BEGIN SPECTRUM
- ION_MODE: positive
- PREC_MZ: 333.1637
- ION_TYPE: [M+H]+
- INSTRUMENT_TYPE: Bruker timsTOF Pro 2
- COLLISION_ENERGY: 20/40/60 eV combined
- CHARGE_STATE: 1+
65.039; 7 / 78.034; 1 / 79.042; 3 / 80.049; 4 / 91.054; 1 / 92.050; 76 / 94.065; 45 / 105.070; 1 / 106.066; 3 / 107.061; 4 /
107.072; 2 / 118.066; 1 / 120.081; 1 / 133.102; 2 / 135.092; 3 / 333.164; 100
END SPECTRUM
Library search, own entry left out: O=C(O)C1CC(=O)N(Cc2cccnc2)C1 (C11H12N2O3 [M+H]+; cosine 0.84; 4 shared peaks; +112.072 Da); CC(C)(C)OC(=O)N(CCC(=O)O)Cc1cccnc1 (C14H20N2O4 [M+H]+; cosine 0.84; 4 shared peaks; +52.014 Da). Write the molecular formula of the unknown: C18H24N2O2S. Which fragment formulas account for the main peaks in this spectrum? 107.061 C6H7N2+; 106.066 C7H8N+; 94.065 C6H8N+; 92.050 C6H6N+; 80.049 C5H6N+. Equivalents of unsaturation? 8. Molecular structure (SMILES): CC(C)(C)c1ccc(S(=O)(=O)CCNCc2cccnc2)cc1. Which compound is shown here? [2-(4-tert-butylbenzenesulfonyl)ethyl][(pyridin-3-yl)methyl]amine.
